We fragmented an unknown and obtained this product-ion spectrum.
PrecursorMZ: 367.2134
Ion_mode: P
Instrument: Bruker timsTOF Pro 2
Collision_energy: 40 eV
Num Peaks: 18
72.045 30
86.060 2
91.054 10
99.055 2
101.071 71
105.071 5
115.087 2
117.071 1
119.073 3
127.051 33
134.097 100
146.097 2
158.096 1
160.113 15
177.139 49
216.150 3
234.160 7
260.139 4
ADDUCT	[M+H]+
FORMULA	C21H26N4O2
SMILES	CN1CCN(C(=O)CNC(=O)NCc2ccccc2)C(c2ccccc2)C1
